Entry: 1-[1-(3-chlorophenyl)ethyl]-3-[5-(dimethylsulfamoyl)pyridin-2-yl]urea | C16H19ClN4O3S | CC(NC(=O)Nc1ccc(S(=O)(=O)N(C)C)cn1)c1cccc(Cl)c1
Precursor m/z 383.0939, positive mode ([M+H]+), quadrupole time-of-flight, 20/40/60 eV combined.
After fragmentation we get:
245.0706/100
139.0316/81
103.0549/56
228.0436/26
202.0648/25
94.0531/14
77.0388/12
Collision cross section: 192.3
